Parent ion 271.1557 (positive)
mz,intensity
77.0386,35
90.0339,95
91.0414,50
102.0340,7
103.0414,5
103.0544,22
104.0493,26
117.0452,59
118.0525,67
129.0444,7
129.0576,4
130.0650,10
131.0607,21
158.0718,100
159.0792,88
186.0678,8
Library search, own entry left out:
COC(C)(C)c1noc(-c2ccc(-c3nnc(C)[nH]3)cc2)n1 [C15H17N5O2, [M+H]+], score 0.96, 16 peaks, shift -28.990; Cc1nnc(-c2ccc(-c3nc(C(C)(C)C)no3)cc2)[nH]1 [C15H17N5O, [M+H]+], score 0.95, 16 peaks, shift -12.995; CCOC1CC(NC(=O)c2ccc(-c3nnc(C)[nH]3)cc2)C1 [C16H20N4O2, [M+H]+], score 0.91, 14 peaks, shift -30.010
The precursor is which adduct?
[M+H]+
What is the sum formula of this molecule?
C15H18N4O
What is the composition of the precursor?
C15H19N4O+
Please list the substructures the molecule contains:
amide, benzene ring
Assigned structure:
Cc1nnc(-c2ccc(C(=O)NC3CC3(C)C)cc2)[nH]1
MS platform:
Bruker timsTOF Pro 2
CE:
60 eV
Collision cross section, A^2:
168.0
